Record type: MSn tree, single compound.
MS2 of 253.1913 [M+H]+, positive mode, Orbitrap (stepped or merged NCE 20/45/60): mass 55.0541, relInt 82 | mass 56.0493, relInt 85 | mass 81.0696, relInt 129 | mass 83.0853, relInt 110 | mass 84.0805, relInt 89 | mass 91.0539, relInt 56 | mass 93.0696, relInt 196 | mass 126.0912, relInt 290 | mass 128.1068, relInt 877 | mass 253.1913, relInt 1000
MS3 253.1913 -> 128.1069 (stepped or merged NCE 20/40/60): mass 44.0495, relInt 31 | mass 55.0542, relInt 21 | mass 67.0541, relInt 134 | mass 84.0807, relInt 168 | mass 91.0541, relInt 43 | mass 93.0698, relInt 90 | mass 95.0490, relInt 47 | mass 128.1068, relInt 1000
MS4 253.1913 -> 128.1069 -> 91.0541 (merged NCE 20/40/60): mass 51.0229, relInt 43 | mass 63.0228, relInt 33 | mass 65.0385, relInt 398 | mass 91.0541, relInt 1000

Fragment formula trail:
C14H25N2O2+ -(C7H11NO)-> C7H14NO+ -(H7NO)-> C7H7+
Question: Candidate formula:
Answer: C14H24N2O2
Question: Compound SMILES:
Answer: NC1CCCC(C(=O)N2C3CCC2CC(O)C3)C1
